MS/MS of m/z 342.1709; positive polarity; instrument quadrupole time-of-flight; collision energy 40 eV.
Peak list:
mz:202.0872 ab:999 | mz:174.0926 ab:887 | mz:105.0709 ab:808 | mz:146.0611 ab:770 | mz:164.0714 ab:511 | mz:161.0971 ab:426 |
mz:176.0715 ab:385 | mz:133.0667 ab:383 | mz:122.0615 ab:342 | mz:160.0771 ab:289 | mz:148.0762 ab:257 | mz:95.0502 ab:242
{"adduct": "[M+H]+", "formula": "C20H23NO4", "smiles": "CCc1cccc(OCC(O)COc2ccc3c(c2)NC(=O)CC3)c1"}
